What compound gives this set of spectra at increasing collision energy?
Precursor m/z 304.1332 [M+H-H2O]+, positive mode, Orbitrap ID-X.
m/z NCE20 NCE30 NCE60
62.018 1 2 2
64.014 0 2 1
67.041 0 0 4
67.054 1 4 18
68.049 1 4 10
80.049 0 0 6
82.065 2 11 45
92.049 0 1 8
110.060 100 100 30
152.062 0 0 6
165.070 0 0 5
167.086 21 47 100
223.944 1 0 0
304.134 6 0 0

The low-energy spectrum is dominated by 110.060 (C6H8NO+), the high-energy spectrum by 167.086 (C13H11+).
{"formula": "C20H19NO3", "smiles": "O=C(Cc1ccc(-c2ccccc2)cc1)NCC(O)c1ccoc1"}
